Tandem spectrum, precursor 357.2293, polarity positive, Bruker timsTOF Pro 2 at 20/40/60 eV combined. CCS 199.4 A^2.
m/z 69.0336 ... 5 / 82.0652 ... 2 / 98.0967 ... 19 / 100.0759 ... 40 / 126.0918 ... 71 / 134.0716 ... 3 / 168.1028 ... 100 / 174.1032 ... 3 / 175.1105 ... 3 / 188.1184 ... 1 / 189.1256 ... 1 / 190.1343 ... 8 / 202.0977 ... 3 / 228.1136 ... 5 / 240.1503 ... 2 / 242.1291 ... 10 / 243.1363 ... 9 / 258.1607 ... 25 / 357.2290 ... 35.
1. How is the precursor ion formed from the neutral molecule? [M+H]+
2. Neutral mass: 356.2212
3. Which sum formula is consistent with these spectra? C20H28N4O2
4. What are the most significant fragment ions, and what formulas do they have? 168.1028 C9H14NO2+; 126.0918 C7H12NO+; 100.0759 C5H10NO+
5. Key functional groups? amide; lactam; benzene ring; imidazole
6. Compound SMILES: CC(CC(=O)Nc1ccc2[nH]c(C(C)(C)C)nc2c1)N1CCCCC1=O
